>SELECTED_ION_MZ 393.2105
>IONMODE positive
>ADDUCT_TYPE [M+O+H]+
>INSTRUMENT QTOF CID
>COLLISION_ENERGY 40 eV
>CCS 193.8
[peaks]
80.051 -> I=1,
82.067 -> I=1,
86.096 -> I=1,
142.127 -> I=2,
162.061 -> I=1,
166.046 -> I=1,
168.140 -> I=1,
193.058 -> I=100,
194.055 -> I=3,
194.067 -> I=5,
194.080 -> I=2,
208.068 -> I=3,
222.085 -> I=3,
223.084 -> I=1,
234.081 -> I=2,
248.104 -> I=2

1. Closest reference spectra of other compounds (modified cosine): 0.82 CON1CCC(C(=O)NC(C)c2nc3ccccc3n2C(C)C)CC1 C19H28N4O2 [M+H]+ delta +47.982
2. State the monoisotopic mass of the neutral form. 376.2075
3. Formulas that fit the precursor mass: C20H26F2N4O (+2.2 ppm), C22H32O3S (+2.9 ppm), C20H29FN4S (-3.7 ppm), C19H36O3S2 (-6.1 ppm), C10H30FN8O4P (-7.6 ppm); 50 CHNOPSFCl formulas within 10 ppm
4. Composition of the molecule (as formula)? C20H26F2N4O
5. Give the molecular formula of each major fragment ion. 222.085 C11H10F2N3+, 193.058 C10H7F2N2+
6. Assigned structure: CC(C)(C)C(=O)N1CCCN(Cc2ccn(-c3c(F)cccc3F)n2)CC1
7. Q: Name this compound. 1-(4-{[1-(2,6-difluorophenyl)-1H-pyrazol-3-yl]methyl}-1,4-diazepan-1-yl)-2,2-dimethylpropan-1-one
